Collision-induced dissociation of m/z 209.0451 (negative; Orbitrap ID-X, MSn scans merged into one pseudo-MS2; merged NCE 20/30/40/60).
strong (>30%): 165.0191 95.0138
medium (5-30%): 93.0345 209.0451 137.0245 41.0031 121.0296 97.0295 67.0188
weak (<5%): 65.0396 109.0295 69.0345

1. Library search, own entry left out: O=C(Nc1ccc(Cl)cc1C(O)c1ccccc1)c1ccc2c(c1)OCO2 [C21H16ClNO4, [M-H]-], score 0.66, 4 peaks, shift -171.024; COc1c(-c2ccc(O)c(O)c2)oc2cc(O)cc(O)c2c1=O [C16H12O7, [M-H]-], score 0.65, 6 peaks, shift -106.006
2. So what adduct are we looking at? [M-H]-
3. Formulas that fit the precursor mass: C8H12F2O2S (-1.1 ppm), C5H11ClN4O3 (+1.9 ppm), C10H10O5 (-2.1 ppm), C6H6F4N4 (-2.3 ppm), C11H11FOS (+4.3 ppm)
4. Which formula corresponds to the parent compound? C10H10O5
5. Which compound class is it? Benzoic acids and derivatives
6. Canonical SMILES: CC1OC(=O)c2c(O)cc(O)cc2C1O
